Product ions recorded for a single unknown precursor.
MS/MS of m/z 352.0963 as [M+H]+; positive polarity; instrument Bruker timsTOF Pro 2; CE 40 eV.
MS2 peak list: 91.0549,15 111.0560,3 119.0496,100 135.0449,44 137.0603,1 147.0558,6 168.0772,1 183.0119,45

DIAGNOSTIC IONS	91.0549 = benzyl/tropylium
FORMULA	C15H17N3O5S
RDBE	9
SMILES	Cc1nnc(C2CN(S(=O)(=O)c3ccc4c(c3)CCO4)CCO2)o1
NAME	4-(2,3-dihydro-1-benzofuran-5-sulfonyl)-2-(5-methyl-1,3,4-oxadiazol-2-yl)morpholine
